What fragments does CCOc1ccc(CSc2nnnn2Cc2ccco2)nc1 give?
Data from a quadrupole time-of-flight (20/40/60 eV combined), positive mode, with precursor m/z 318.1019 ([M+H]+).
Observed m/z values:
peak_list = [(80.0496, 3, "C5H6N+"), (81.0335, 100, "C5H5O+"), (94.0289, 6, "C5H4NO+"), (96.0445, 6, "C5H6NO+"), (108.0444, 30, "C6H6NO+"), (112.0215, 2, "C5H6NS+"), (136.0760, 16, "C8H10NO+"), (137.0830, 9), (138.0008, 4, "C6H4NOS+"), (140.0166, 26, "C6H6NOS+"), (168.0480, 64, "C8H10NOS+"), (170.0452, 4), (181.0557, 11), (318.1017, 11, "C14H16N5O2S+")]
Collision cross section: 174.1
